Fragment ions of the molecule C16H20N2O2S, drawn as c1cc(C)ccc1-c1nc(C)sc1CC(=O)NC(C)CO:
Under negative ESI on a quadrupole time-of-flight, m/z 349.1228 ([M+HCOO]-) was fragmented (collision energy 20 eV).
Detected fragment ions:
dominant, > 30 %: 100.0397 [C4H6NO2-] 202.0689 [C12H12NS-] 303.1177 [C16H19N2O2S-].
